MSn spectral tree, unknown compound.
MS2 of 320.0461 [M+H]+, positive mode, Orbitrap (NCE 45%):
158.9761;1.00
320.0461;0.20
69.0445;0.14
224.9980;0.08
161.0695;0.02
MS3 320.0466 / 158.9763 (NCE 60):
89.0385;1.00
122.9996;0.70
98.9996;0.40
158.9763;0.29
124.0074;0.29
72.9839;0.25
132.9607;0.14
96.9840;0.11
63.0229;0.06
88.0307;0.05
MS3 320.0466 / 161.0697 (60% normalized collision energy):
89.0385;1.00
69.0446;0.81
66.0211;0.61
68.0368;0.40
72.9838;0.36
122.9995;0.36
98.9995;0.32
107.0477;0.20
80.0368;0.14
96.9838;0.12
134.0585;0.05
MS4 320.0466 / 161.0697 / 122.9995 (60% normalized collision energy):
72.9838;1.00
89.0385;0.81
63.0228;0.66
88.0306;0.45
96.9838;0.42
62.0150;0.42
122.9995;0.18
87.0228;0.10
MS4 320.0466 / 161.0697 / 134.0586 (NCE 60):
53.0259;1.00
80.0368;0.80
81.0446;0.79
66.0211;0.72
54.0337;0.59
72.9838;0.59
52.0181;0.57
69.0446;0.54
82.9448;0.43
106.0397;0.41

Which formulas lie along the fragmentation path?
C14H12Cl2N5+, minus C7H7N5 gives C7H5Cl2+
C14H12Cl2N5+, minus C7H5Cl2 gives C7H7N5+, minus CHN gives C6H6N4+
Provide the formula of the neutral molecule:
C14H11Cl2N5
Proposed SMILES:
Clc1ccc(CNc2cc(-n3ccnc3)ncn2)c(Cl)c1
